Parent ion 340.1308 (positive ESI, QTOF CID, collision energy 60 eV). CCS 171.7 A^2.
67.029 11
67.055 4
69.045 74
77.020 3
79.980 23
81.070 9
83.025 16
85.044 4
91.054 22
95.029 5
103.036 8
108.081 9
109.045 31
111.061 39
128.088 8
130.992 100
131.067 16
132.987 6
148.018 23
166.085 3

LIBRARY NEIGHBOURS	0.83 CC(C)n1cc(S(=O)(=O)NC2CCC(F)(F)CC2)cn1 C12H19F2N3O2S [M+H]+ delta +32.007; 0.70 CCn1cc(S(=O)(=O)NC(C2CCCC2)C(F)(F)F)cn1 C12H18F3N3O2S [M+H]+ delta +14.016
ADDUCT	[M+H]+
CANDIDATE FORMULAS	C15H24ClF2NOS (0.0 ppm), C13H20F3N3O2S (+2.0 ppm), C11H22F4NO4P (+3.7 ppm), C15H21N3O4S (-5.2 ppm), C9H16F3N9S (+10.0 ppm); 63 CHNOPSFCl formulas within 10 ppm
FORMULA	C13H20F3N3O2S
FRAGMENTS	130.992 C3H3N2O2S+; 111.061 C7H8F+; 109.045 C7H6F+; 79.980 H2NO2S+; 69.045 C3H5N2+
RDBE	4
SMILES	CC(C)n1cc(S(=O)(=O)NC2CCCCC2C(F)(F)F)cn1
